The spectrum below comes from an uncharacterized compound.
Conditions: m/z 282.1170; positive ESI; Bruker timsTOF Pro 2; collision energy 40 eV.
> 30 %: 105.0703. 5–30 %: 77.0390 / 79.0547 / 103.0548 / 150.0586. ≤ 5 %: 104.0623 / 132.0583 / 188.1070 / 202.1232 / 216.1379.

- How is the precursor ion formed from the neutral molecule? [M+H]+
- Formula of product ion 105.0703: C8H9+
- The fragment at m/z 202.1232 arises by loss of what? CH4O2S
- Structurally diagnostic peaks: 77.0390 = phenyl
- Which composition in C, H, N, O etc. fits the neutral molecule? C14H19NO3S
- Compound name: N-(1,1-dioxo-1lambda6-thiolan-3-yl)-N-methyl-2-(2-methylphenyl)acetamide
- Identify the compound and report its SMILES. c1cccc(C)c1CC(=O)N(C)C1CCS(=O)(=O)C1
